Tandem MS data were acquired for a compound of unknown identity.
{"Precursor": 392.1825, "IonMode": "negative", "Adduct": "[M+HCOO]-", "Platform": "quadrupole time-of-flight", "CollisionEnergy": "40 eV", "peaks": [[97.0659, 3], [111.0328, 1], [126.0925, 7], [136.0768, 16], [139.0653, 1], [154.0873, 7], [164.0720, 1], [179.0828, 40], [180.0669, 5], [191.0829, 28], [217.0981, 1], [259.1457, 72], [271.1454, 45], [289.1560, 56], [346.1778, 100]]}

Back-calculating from [M+HCOO]-, 392.1825 - 44.9982 yields a neutral mass of 347.1843 Da.
Of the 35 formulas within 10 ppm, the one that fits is C18H25N3O4 (-0.6 ppm, RDBE 8).
Candidate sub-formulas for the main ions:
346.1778 C18H24N3O4-, loss of formic acid from the adduct (CH2O2)
289.1560 C16H21N2O3-, loss of C3H5NO3
271.1454 C16H19N2O2-, loss of C3H7NO4
259.1457 C15H19N2O2-, loss of C4H7NO4
179.0828 C9H11N2O2-, loss of C10H15NO4
Assigned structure CNC(=O)C12CCOCC1CN(C(=O)c1cc(O)nc(C(C)C)c1)C2; molecular formula C18H25N3O4.
